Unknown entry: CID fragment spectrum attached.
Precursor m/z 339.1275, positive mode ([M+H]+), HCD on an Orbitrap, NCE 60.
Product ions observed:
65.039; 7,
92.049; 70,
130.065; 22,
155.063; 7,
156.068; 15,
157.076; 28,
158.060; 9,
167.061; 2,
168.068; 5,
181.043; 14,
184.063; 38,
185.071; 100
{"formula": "C18H18N4OS", "smiles": "O=C(Nc1nc2c(s1)CCCC2)c1cccn1Cc1ccncc1"}
